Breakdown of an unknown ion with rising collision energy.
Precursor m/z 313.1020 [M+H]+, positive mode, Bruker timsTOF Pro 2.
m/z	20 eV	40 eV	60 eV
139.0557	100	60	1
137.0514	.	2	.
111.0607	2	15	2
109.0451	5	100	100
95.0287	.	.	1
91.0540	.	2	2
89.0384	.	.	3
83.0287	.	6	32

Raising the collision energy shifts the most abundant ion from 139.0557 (C8H8FO+) to 109.0451 (C7H6F+).
Fragments	139.0557 C8H8FO+; 111.0607 C7H8F+; 109.0451 C7H6F+; 83.0287 C5H4F+
Formula	C14H17FN2O3S
Smiles	COc1ccc(F)cc1CSCC(=O)NC(=O)NC1CC1
